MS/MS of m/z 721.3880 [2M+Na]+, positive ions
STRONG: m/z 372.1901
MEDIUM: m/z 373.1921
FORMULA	C18H27N3O4
PRECURSOR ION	C36H54N6NaO8+
INSTRUMENT	Bruker timsTOF Pro 2
COLLISION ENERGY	20/40/60 eV combined
CCS	263.4
